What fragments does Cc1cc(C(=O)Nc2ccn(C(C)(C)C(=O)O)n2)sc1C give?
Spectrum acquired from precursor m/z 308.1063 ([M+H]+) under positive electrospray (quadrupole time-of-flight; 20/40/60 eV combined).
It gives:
Big peaks (above 30% of base peak): 110.036,113.043,139.022,262.101,308.107. Mid-size peaks (5-30%): 150.067,204.060,290.096.
